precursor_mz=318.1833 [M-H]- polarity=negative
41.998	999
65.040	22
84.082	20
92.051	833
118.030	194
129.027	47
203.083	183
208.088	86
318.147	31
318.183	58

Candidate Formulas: C14H26FN3O4 (-0.5 ppm), C10H25N9OS (+0.9 ppm), C17H25N3O3 (+3.1 ppm), C15H27F2N3S (+3.8 ppm); 7 CHNOPSFCl formulas within 5 ppm
Formula: C17H25N3O3
Diagnostic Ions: 41.998 = cyanate
Smiles: O1CCN(C(=O)Nc2cccc(C(=O)NCCC)c2)CC(C)C1
Instrument: Orbitrap ID-X, MSn scans merged into one pseudo-MS2
Collision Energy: merged NCE 20/30/40/60
